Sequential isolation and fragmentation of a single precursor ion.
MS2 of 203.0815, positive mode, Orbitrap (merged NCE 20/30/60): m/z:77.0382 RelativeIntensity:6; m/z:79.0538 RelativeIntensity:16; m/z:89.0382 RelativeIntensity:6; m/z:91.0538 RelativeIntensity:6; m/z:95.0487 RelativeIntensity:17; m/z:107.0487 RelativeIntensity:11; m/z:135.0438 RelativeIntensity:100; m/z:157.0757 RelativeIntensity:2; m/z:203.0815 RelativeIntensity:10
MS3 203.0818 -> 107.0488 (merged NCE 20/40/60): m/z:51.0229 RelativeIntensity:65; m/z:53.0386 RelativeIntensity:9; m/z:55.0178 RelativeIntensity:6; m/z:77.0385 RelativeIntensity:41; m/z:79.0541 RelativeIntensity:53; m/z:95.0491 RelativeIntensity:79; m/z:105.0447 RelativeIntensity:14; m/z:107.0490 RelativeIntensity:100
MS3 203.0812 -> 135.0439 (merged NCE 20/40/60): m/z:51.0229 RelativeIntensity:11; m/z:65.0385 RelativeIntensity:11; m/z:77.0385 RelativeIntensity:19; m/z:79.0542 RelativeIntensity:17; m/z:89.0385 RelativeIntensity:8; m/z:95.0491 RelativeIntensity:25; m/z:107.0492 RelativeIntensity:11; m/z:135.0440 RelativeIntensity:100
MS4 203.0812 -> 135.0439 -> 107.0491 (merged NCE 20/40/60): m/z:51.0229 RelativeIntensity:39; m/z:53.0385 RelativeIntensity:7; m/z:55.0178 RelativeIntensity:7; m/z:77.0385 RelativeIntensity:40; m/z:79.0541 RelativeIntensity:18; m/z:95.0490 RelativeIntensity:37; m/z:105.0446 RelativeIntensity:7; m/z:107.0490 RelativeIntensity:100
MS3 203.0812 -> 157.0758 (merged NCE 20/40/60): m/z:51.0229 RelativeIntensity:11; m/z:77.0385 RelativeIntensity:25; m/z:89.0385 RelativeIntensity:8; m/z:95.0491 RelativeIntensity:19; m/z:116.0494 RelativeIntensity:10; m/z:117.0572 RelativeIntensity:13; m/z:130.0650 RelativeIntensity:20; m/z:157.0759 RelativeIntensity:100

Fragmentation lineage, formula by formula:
C11H11N2O2+ -(C4H4N2O)-> C7H7O+
C11H11N2O2+ -(C3H4N2)-> C8H7O2+ -(CO)-> C7H7O+
C11H11N2O2+ -(CH2O2)-> C10H9N2+
Precursor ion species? [M+H]+. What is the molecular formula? C11H10N2O2. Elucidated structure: O=C(O)c1cccc(Cn2cccn2)c1.
